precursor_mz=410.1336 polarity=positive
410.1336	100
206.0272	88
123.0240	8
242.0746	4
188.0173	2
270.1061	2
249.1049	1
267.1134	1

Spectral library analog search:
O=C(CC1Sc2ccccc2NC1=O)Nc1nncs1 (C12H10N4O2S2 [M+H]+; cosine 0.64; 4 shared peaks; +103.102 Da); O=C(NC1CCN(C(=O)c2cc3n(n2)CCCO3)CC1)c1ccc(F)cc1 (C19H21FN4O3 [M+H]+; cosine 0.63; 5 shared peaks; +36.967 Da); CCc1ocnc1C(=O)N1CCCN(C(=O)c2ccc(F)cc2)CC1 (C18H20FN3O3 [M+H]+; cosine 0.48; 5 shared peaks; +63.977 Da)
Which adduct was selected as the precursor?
[M+H]+
Deduce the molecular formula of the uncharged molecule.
C22H20FN3O2S
Which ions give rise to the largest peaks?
242.0746 C13H12N3S+; 123.0240 C7H4FO+
Which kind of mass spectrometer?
Orbitrap ID-X
Which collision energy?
NCE 20%
